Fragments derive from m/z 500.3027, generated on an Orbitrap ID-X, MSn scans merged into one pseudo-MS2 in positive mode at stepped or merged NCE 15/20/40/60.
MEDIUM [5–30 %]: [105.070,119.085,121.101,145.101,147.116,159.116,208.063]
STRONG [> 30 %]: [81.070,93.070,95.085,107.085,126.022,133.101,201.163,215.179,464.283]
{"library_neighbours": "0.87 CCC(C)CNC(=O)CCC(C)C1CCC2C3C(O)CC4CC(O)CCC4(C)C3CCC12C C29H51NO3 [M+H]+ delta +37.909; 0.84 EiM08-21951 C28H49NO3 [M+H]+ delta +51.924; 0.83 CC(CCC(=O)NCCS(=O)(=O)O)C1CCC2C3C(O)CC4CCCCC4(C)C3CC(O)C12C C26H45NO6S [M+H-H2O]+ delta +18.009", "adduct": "[M+H]+", "formula": "C26H45NO6S", "fragments": "464.283 C26H42NO4S+; 201.163 C15H21+; 133.101 C10H13+; 126.022 C2H8NO3S+; 107.085 C8H11+; 95.085 C7H11+; 93.070 C7H9+; 81.070 C6H9+", "neutral_losses": "H4O2 (two waters) to 464.283", "np_class": "Terpenoids; Steroids", "smiles": "CC(CCC(=O)NCCS(=O)(=O)O)C1CCC2C3C(O)CC4CC(O)CCC4(C)C3CCC12C", "reported_from": "Homo sapiens"}
